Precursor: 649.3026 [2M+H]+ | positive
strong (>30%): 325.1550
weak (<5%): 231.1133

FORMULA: C19H20N2O3
GROUPS: amide, benzene ring, piperidine
SMILES: NC(=O)c1cccc(C(=O)N2CCC(Oc3ccccc3)CC2)c1
INSTRUMENT: Bruker timsTOF Pro 2
COLLISION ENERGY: 20 eV
CCS: 264.7
